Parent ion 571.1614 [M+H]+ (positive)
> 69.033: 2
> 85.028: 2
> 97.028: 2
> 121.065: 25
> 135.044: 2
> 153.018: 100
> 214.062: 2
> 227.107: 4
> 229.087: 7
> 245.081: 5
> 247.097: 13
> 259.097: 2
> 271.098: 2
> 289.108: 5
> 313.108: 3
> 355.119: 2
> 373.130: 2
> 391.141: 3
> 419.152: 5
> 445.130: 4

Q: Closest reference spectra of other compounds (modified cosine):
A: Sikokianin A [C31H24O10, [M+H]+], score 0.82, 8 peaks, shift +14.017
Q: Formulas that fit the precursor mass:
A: C32H26O10 (+2.7 ppm), C18H20F6N10O5 (+3.3 ppm), C15H31ClF4N4O12 (-3.8 ppm), C22H36ClN2O9PS (-4.6 ppm); 380 CHNOPSFCl formulas within 5 ppm
Q: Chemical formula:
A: C32H26O10
Q: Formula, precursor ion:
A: C32H27O10+
Q: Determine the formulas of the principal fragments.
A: 445.130 C26H21O7+, 419.152 C25H23O6+, 289.108 C16H17O5+, 247.097 C14H15O4+, 245.081 C14H13O4+, 229.087 C14H13O3+, 153.018 C7H5O4+, 121.065 C8H9O+
Q: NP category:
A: Shikimates and Phenylpropanoids; Flavonoids
Q: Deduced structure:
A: COc1ccc(C2Oc3cc(O)cc(O)c3C(=O)C2C2C(=O)c3c(O)cc(O)cc3OC2c2ccc(OC)cc2)cc1
Q: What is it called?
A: (-)-CHAMAEJASMENIN B
Q: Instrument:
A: Orbitrap ID-X
Q: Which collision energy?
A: NCE 15/20/60 merged
